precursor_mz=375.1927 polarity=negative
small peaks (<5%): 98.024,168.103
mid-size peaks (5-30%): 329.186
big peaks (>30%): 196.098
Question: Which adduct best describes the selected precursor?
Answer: [M+HCOO]-
Question: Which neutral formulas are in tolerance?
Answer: C19H26N2O3 (+0.5 ppm), C14H29F3N2OS (-2.3 ppm), C14H26F4N2O2 (+4.4 ppm); 25 CHNOPSFCl formulas within 10 ppm
Question: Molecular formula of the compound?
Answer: C19H26N2O3
Question: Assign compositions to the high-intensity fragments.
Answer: 329.186 C19H25N2O3-; 196.098 C10H14NO3-; 168.103 C9H14NO2-; 98.024 C4H4NO2-
Question: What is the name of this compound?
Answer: 1-(2-ethylphenyl)-5-oxo-N-[1-(oxolan-2-yl)ethyl]pyrrolidine-3-carboxamide
Question: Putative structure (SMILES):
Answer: CCc1ccccc1N1CC(C(=O)NC(C)C2CCCO2)CC1=O
Question: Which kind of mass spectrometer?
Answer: Bruker timsTOF Pro 2
Question: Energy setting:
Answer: stepped 20/40/60 eV
Question: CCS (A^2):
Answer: 195.9
